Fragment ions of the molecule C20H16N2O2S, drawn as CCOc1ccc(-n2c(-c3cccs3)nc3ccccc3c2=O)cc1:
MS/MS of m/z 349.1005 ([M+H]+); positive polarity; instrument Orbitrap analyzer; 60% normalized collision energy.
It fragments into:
strong (>30%): 202.0320 230.0635
medium (5-30%): 110.9897 182.0600 211.0326 212.0403 237.0660 287.0817 291.0589 320.0613 321.0693 349.1006
weak (<5%): 65.0384 210.0553 229.0434 259.0867 263.0639 265.0975 315.1130 319.0537
